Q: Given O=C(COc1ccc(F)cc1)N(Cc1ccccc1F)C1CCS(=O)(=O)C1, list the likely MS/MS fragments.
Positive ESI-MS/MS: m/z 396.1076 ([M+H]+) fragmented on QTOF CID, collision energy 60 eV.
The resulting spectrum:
mz | Int. | ion
----- | ----- | -----
75.023 | 2 | C6H3+
83.029 | 7 | C5H4F+
95.031 | 4 | 
97.045 | 7 | C6H6F+
109.045 | 100 | C7H6F+
148.054 | 2 | C9H7FN+
Collision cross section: 191.9
